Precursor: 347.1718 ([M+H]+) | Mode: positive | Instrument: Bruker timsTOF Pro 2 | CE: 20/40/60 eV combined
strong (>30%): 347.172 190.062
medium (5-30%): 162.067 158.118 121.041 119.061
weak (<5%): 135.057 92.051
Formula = C17H22N4O4
Groups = urea, morpholine, furan, pyrazole
Smiles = Cn1nc(-c2ccco2)cc1NC(=O)N1CCOC2(CCCOC2)C1
Name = N-[3-(furan-2-yl)-1-methyl-1H-pyrazol-5-yl]-1,8-dioxa-4-azaspiro[5.5]undecane-4-carboxamide
